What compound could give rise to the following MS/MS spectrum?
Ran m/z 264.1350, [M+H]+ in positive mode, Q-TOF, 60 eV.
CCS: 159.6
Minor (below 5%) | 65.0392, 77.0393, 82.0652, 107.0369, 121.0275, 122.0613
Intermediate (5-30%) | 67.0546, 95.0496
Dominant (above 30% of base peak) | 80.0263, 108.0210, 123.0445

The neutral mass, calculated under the [M+H]+ assumption, is 264.1350 - 1.0073 = 263.1277 Da.
With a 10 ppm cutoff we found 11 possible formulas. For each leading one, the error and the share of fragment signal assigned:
C13H17N3O3 +2.8 ppm, 100%
C8H18ClN7O +6.0 ppm, 99%
C7H18N7O2P +6.7 ppm, 100%
Tie-break: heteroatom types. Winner C13H17N3O3 (+2.8 ppm, RDBE 7); runner-up C7H18N7O2P needs more element kinds.
My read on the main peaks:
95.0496 C6H7O+, loss of C7H11N3O2
67.0546 C5H7+, loss of C8H11N3O3
65.0392 C5H5+, loss of C8H13N3O3
Taken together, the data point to n1c(C(C)(C)NC(C)=O)noc1-c1ccoc1CC (C13H17N3O3).
